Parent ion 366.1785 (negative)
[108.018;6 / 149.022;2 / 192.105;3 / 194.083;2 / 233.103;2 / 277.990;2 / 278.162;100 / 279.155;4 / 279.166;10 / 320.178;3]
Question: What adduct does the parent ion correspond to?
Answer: [M+HCOO]-
Question: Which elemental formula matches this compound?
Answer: C15H23N5O3
Question: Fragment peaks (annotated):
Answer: 278.162 C13H20N5O2-
Question: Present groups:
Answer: amide, piperidine, pyrazole
Question: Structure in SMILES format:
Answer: CC(=O)N1CCCCC1C(=O)Nc1cnn(CC(=O)N(C)C)c1
Question: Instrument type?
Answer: Bruker timsTOF Pro 2
Question: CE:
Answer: 40 eV
Question: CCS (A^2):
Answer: 190.0
